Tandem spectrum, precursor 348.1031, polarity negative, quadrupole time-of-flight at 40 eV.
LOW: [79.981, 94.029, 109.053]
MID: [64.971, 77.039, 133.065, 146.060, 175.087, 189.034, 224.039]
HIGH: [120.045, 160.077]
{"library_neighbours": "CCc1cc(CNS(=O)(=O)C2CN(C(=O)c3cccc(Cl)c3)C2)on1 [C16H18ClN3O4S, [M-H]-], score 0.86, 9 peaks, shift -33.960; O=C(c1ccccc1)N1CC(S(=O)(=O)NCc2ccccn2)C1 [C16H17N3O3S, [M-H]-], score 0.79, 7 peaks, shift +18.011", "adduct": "[M-H]-", "formula": "C16H19N3O4S", "fragments": "224.039 C10H10NO3S-, 189.034 C6H9N2O3S-, 160.077 C10H10NO-, 146.060 C9H8NO-, 133.065 C9H9O-, 120.045 C7H6NO-, 77.039 C6H5-, 64.971 HO2S-", "smiles": "CCc1cc(CNS(=O)(=O)C2CN(C(=O)c3ccccc3)C2)on1", "name": "1-benzoyl-N-[(3-ethyl-1,2-oxazol-5-yl)methyl]azetidine-3-sulfonamide"}
